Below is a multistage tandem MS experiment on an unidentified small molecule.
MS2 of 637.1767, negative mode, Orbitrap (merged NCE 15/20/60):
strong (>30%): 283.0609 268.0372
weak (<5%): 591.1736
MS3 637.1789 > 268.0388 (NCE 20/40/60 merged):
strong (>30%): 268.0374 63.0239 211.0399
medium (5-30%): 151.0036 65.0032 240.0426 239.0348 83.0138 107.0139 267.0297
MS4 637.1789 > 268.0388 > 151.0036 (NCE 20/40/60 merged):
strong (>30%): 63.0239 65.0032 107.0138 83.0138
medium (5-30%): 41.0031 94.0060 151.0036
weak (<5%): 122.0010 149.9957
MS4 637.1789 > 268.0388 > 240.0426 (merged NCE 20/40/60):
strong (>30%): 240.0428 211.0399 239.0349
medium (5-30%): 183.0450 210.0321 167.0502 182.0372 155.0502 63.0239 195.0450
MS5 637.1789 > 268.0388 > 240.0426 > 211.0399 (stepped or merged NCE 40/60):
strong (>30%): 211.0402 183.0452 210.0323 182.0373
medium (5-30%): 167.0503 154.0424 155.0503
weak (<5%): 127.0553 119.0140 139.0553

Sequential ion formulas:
C29H33O16- -(C14H25O11)-> C15H8O5- -(CO)-> C14H8O4- -(CHO)-> C13H7O3-
Which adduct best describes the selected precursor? [M+HCOO]-. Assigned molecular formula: C28H32O14. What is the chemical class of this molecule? Phenylpropanoids and polyketides / Flavonoids. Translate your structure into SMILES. COc1ccc(-c2cc(=O)c3c(O)cc(OC4OC(COC5OC(C)C(O)C(O)C5O)C(O)C(O)C4O)cc3o2)cc1. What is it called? Linarin.
